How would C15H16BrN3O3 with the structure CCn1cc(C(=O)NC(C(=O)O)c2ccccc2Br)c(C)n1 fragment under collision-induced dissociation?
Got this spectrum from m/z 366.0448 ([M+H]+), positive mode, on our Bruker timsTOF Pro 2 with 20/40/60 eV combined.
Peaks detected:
[(109.0399 0.06)|(111.0921 0.11)|(134.0370 0.16)|(137.0715 0.15)|(168.9650 0.09)|(320.0404 0.13)|(366.0452 1.00)]
Collision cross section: 181.2
